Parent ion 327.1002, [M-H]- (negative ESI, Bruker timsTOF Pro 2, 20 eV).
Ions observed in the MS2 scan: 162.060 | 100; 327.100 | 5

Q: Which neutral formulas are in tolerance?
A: C12H17ClF4N4 (-0.9 ppm), C12H19F3N2O3S (+1.9 ppm), C20H21ClS (+6.8 ppm); 66 CHNOPSFCl formulas within 10 ppm
Q: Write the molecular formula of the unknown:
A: C12H19F3N2O3S
Q: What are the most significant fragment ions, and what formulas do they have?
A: 162.060 C6H12NO2S-
Q: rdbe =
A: 3
Q: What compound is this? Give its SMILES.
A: N(CC1(C(F)(F)F)CC1)C(=O)N1CCS(=O)(=O)CCC1C
Q: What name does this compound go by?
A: 5-methyl-1,1-dioxo-N-{[1-(trifluoromethyl)cyclopropyl]methyl}-1lambda6,4-thiazepane-4-carboxamide
